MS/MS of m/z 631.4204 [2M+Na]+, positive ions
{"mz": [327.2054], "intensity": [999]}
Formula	C18H28N2O2
Fragments	327.2054 C18H28N2NaO2+
Instrument	Bruker timsTOF Pro 2
Collision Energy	60 eV
Ccs	262.0
